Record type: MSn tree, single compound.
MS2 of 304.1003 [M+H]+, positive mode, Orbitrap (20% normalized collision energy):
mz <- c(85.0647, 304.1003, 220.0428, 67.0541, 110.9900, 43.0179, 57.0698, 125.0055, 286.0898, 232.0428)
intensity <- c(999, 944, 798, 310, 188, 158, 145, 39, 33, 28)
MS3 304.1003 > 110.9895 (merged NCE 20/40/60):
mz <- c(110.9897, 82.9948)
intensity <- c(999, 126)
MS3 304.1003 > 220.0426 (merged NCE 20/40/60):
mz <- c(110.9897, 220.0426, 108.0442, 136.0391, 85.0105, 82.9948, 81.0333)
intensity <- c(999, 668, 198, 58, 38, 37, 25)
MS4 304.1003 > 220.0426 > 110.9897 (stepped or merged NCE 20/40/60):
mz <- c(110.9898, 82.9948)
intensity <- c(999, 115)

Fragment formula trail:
C16H18NO3S+ -(C11H15NO2)-> C5H3OS+
C16H18NO3S+ -(C5H8O)-> C11H10NO2S+ -(C6H7NO)-> C5H3OS+
Formula: C16H17NO3S
Smiles: O=C(Nc1ccc(OCC2CCCO2)cc1)c1cccs1
